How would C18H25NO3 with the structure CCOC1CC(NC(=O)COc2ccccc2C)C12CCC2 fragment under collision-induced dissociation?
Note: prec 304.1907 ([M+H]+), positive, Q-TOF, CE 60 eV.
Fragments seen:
77.0396 | 234 = C6H5+; 79.0548 | 23 = C6H7+; 80.0503 | 33 = C5H6N+; 91.0552 | 1000 = C7H7+; 93.0707 | 43 = C7H9+; 94.0659 | 40 = C6H8N+; 121.0654 | 24 = C8H9O+; 122.0971 | 25 = C8H12N+
